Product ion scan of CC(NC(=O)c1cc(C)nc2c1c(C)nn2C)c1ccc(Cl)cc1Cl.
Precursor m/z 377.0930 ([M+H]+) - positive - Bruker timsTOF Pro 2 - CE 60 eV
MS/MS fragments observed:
strong (>30%): 92.0500 101.0389 102.0466 137.0159 146.0723 160.0875 162.1034 172.9925 177.1141 205.1092
medium (5-30%): 118.0655 119.0608 121.0765 133.0765 147.0793
